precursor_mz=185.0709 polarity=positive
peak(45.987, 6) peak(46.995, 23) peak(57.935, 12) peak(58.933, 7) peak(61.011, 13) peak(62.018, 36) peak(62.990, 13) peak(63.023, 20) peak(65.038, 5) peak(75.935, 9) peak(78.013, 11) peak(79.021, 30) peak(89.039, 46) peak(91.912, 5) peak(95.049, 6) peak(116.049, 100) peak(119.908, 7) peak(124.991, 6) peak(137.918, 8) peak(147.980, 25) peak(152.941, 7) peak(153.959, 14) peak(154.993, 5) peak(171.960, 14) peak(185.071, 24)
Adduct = [M+H-H2O]+
Formula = C11H10N2O2
Rdbe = 8
Groups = carboxylic acid; benzene ring; pyrazole
Smiles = Cn1nc(C(=O)O)cc1-c1ccccc1
Instrument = Orbitrap ID-X, MSn scans merged into one pseudo-MS2
Collision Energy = stepped or merged NCE 20/40/45/60
